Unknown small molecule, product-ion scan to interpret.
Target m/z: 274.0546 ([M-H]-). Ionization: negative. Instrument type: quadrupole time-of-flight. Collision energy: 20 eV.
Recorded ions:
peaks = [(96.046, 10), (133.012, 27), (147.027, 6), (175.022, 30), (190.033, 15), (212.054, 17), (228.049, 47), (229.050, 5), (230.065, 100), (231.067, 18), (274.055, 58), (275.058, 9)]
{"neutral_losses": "CO2 (carbon dioxide) to 230.065, CH2O2 (formic acid (or H2O + CO)) to 228.049", "formula": "C14H13NO3S", "smiles": "O=C(O)CN(C(=O)c1ccc2sccc2c1)C1CC1"}
